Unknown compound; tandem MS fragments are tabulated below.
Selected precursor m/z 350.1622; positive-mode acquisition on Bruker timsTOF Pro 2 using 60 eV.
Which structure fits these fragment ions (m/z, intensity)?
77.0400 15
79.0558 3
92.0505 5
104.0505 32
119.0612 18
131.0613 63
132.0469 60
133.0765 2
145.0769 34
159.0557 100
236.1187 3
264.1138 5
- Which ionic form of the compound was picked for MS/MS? [M+H]+
- What's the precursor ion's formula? C19H20N5O2+
- List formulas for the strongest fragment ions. 159.0557 C9H7N2O+; 132.0469 C8H6NO+; 131.0613 C8H7N2+
- Seeing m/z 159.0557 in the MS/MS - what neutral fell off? C10H13N3O
- Which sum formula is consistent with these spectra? C19H19N5O2
- Degrees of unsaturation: 13
- Elucidated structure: c12cc(C)ccn1cc(C(=O)Nc1ccccc1CN1CCNC1=O)n2
